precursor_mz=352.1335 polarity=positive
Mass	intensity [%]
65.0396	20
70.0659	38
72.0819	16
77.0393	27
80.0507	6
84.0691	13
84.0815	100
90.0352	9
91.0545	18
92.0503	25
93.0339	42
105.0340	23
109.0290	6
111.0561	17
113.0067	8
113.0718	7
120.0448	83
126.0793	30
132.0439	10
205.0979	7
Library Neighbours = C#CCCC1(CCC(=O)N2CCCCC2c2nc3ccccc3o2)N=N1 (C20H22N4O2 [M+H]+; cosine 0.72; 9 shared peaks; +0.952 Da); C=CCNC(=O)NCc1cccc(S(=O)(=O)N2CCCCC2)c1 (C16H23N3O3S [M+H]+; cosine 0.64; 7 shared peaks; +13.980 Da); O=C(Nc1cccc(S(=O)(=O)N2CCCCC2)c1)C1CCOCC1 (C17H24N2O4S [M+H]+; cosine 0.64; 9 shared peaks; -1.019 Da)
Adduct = [M+H]+
Candidate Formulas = C24H17NO2 (+0.8 ppm), C13H19F6NO3 (-2.0 ppm), C16H21N3O4S (+2.7 ppm), C18H22ClNO4 (+7.1 ppm); 75 CHNOPSFCl formulas within 10 ppm
Formula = C16H21N3O4S
Fragments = 126.0793 C6H10N2O+, 105.0340 C7H5O+, 93.0339 C6H5O+, 77.0393 C6H5+, 70.0659 C4H8N+
Diagnostic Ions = 77.0393 = phenyl, 70.0659 = pyrrolinium (proline/pyrrolidine immonium)
Smiles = CC(C)c1nnc(COc2ccccc2S(=O)(=O)N2CCCC2)o1
Name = 2-(propan-2-yl)-5-{[2-(pyrrolidine-1-sulfonyl)phenoxy]methyl}-1,3,4-oxadiazole
Instrument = Bruker timsTOF Pro 2
Collision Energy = 60 eV
Ccs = 177.6
